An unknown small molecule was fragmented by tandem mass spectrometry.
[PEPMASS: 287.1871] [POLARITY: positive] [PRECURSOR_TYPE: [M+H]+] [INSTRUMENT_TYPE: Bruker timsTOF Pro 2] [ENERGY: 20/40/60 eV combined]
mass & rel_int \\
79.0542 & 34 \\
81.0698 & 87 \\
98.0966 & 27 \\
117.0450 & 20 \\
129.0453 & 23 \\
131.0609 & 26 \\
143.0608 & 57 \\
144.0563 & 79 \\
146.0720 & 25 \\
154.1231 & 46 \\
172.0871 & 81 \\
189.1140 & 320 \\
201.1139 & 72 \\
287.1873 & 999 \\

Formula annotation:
C16H22N4O
Q: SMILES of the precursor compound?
CN(C)c1nc(NC2CCCOCC2)nc2ccccc12
